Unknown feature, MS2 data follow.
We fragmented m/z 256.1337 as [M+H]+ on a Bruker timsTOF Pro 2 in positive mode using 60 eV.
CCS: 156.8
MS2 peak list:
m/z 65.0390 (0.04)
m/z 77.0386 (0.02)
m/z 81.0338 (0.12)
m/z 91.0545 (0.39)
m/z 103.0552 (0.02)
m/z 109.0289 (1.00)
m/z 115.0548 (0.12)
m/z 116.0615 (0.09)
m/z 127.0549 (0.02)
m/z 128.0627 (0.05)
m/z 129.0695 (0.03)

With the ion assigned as [M+H]+, the free molecule has mass 256.1337 - 1.0073 = 255.1264.
At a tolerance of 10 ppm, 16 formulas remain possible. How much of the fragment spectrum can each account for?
C16H17NO2 +1.9 ppm, 93%
C13H18FNO3 -2.5 ppm, 83%
C9H14FN7O +8.0 ppm, 40%
Fragment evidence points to C16H17NO2; deviation +1.9 ppm, 9 rings plus double bonds.
Identify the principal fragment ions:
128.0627 C10H8+, loss of C6H10NO2
116.0615 C9H8+, loss of C7H10NO2
115.0548 C9H7+, loss of C7H11NO2
109.0289 C6H5O2+, loss of C10H13N
91.0545 C7H7+, loss of C9H11NO2
81.0338 C5H5O+, loss of C11H13NO
65.0390 C5H5+, loss of C11H13NO2
Spectrum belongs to 3-methyl-N-[(1-phenylcyclopropyl)methyl]furan-2-carboxamide (C16H17NO2); structure given as Cc1ccoc1C(=O)NCC1(c2ccccc2)CC1.
